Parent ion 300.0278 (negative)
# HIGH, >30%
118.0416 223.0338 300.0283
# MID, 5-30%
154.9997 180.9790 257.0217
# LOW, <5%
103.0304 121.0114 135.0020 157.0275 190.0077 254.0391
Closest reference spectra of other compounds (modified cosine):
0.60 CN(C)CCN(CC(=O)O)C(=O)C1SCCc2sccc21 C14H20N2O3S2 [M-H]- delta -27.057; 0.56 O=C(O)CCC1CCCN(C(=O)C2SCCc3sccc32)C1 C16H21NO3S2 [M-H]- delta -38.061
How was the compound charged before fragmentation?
[M-H]-
State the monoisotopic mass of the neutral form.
301.0344
Elemental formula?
C14H11N3OS2
Composition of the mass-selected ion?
C14H10N3OS2-
Formula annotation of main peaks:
257.0217 C13H9N2S2-, 223.0338 C13H7N2S-, 118.0416 C6H4N3-
Which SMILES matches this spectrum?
N#Cc1cnccc1NC(=O)C1SCCc2sccc21
Which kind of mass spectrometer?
Bruker timsTOF Pro 2
CE:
stepped 20/40/60 eV
Collision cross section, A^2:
164.9
